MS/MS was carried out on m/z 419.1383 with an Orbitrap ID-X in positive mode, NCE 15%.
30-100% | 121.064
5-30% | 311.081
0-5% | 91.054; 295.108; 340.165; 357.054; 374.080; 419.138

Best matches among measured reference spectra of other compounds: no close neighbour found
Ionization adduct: [M+H]+
Deduce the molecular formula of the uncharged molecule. C19H22N4O5S
Top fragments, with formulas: 311.081 C12H15N4O4S+, 121.064 C8H9O+
What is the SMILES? COc1ccccc1CNS(=O)(=O)c1cc(-c2[nH]ncc2C(=O)N(C)C)oc1C
Identify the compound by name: 5-(4-{[(2-METHOXYPHENYL)METHYL]SULFAMOYL}-5-METHYLFURAN-2-YL)-N,N-DIMETHYL-1H-PYRAZOLE-4-CARBOXAMIDE
